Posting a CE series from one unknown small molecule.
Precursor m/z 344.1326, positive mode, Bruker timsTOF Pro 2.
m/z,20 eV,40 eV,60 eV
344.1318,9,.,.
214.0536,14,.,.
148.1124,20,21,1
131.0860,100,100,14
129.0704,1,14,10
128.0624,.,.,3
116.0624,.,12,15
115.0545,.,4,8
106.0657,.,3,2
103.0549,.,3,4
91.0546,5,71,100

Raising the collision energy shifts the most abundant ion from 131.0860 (C10H11+) to 91.0546 (C7H7+).
ADDUCT	[M+H]+
FORMULA	C19H21NO3S
SMILES	Cc1ccccc1S(=O)(=O)CC(=O)NC(c1ccccc1)C1CC1
NAME	N-[cyclopropyl(phenyl)methyl]-2-(2-methylbenzenesulfonyl)acetamide
